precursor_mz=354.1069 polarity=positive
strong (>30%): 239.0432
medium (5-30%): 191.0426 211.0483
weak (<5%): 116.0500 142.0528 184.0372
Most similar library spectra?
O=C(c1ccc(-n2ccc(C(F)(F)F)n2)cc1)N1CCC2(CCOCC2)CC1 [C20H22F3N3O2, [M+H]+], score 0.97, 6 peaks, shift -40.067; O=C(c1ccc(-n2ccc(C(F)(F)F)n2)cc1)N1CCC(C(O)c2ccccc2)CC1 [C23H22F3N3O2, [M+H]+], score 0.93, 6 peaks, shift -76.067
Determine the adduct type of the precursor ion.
[M+H]+
From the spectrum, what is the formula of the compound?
C16H14F3N3O3
For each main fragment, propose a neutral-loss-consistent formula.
239.0432 C11H6F3N2O+; 211.0483 C10H6F3N2+
Please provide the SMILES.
O=C(O)C1CCCN1C(=O)c1ccc(-n2ccc(C(F)(F)F)n2)cc1
Instrument:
Bruker timsTOF Pro 2
Which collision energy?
40 eV
Collision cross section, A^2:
183.4
